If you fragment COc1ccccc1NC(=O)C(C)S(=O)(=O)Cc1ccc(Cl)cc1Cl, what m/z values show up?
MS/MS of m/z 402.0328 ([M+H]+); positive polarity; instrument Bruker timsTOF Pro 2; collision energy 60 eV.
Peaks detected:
80.0493 = 0.04, 89.0386 = 0.04, 98.9997 = 0.02, 108.0444 = 0.22, 122.9998 = 0.13, 123.0681 = 0.16, 124.0075 = 0.06, 146.0607 = 0.02, 148.0761 = 0.03, 158.9769 = 1.00, 215.0270 = 0.03, 230.0375 = 0.02, 266.0137 = 0.02
Ion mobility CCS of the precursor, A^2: 176.5
